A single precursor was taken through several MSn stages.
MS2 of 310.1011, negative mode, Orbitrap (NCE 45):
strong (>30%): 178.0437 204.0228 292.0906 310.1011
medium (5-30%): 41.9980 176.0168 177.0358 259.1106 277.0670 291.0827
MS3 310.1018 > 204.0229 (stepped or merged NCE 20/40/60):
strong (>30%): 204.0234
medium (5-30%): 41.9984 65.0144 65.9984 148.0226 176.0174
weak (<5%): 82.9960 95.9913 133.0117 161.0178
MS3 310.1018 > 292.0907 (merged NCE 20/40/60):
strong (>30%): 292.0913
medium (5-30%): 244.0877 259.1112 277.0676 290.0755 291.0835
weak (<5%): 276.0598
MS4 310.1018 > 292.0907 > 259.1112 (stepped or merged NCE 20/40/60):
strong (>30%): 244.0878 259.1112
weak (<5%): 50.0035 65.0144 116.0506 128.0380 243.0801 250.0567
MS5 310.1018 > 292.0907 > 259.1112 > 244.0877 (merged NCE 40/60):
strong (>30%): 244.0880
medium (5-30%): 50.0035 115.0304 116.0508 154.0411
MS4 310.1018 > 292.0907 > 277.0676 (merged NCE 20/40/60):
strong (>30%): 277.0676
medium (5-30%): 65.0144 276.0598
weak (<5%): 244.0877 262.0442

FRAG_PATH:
C17H16N3OS- -(C8H10)-> C9H6N3OS-
C17H16N3OS- -(H2O)-> C17H14N3S- -(HS)-> C17H13N3- -(CH3)-> C16H10N3-
C17H16N3OS- -(H2O)-> C17H14N3S- -(CH3)-> C16H11N3S-
{"adduct": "[M-H]-", "formula": "C17H17N3OS", "smiles": "CCc1ccc(C(=O)Nc2cc(-c3ccn[nH]3)sc2C)cc1", "name": "4-ETHYL-N-[2-METHYL-5-(1H-PYRAZOL-5-YL)THIOPHEN-3-YL]BENZAMIDE"}
